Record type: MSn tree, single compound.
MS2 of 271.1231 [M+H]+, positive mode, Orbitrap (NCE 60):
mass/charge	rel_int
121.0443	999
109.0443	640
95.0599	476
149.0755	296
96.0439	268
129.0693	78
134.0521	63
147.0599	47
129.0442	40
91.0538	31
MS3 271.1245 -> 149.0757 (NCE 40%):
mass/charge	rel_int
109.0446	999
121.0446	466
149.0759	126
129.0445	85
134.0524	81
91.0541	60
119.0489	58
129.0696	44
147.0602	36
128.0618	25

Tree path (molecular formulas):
C16H16FN2O+ -(C6H6N2O)-> C10H10F+
FORMULA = C16H15FN2O
SMILES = O=C(Nc1ccncc1)C1(c2ccc(F)cc2)CCC1
NAME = 1-(4-fluorophenyl)-N-(pyridin-4-yl)cyclobutane-1-carboxamide
